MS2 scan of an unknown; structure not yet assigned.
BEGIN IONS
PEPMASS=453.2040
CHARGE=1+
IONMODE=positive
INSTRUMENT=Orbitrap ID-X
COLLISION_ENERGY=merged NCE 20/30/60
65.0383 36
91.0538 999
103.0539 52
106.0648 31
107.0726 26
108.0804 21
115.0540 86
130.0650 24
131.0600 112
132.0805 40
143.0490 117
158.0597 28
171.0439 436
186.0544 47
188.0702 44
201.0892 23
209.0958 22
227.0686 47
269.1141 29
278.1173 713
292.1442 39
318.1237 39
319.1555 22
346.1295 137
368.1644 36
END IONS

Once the [M+H]+ adduct is accounted for, M = 453.2040 - 1.0073 = 452.1967 Da.
Taking C26H24N6O2 from the 104 candidates at 5 ppm (+1.4 ppm error, RDBE 18).
Given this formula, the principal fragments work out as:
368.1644 C25H22NO2+, loss of CH3N5
346.1295 C19H16N5O2+, loss of C7H9N
278.1173 C18H16NO2+, loss of C8H9N5
143.0490 C10H7O+, loss of C16H18N6O
132.0805 C9H10N+, loss of C17H15N5O2
106.0648 C7H8N+, loss of C19H17N5O2
103.0539 C8H7+, loss of C18H18N6O2
91.0538 C7H7+, loss of C19H18N6O2; benzyl/tropylium
65.0383 C5H5+, loss of C21H20N6O2
Confirmed: n1nnc2n1C(c1ccccc1OCc1ccccc1)C(C(=O)Nc1ccccc1C)=C(C)N2 (C26H24N6O2).
